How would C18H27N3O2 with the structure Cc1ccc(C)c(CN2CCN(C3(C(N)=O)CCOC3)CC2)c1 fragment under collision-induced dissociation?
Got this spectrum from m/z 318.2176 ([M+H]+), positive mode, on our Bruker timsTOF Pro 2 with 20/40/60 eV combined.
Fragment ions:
- (318.2180, 100) C18H28N3O2+
- (119.0861, 98) C9H11+
- (91.0549, 17) C7H7+
- (273.1967, 12) C17H25N2O+
- (117.0704, 5) C9H9+
- (198.1242, 4) C9H16N3O2+
- (104.0624, 4) C8H8+
- (153.1028, 4) C8H13N2O+
- (103.0553, 4) C8H7+
- (84.0686, 4) C4H8N2+
- (77.0390, 3) C6H5+
- (154.1104, 3) C8H14N2O+
- (115.0550, 2) C9H7+
CCS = 173.5
